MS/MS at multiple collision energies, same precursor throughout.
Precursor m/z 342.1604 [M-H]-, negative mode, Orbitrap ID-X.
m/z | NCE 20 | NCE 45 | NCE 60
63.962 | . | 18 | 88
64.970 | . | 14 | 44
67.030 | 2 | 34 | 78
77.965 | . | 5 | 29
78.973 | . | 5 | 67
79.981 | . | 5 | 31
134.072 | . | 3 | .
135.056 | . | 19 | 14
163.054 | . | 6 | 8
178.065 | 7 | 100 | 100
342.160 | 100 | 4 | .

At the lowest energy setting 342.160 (C14H24N5O3S-) is the base peak; at the highest, 178.065 (C5H12N3O2S-) is.
Q: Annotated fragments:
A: 178.065 C5H12N3O2S-, 135.056 C7H7N2O-, 79.981 H2NO2S-, 78.973 HNO2S-, 77.965 NO2S-, 67.030 C3H3N2-, 64.970 HO2S-, 63.962 O2S-
Q: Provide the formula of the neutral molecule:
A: C14H25N5O3S
Q: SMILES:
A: C1CN(S(=O)(=O)NC2CC(Cn3cccn3)CC2O)CCN1C
